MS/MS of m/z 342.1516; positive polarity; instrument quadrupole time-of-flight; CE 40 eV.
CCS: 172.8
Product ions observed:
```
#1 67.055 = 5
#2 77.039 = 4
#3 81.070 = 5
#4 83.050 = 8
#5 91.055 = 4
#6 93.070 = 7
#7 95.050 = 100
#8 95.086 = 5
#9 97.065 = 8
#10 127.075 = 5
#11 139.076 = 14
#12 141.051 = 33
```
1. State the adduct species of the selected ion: [M+H]+
2. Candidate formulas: C17H21F2NO4 (+1.3 ppm), C12H21F6NO3 (+5.2 ppm), C18H22F3NS (+5.3 ppm); 48 CHNOPSFCl formulas within 10 ppm
3. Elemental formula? C17H21F2NO4
4. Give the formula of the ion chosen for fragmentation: C17H22F2NO4+
5. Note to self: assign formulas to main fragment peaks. 141.051 C8H7F2+, 139.076 C8H11O2+, 97.065 C6H9O+, 95.050 C6H7O+, 83.050 C5H7O+
6. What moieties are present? carboxylic acid, amide, benzene ring, aryl fluoride
7. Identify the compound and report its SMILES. O=C(CCc1cccc(F)c1F)NCC(C(=O)O)C1CCOCC1
